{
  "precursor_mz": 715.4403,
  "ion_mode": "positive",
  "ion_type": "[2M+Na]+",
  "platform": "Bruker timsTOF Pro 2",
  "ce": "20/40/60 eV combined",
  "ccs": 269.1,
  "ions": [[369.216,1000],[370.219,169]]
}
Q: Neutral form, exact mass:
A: 346.2256
Q: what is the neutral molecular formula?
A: C20H30N2O3
Q: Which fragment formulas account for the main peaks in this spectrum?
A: 369.216 C20H30N2NaO3+
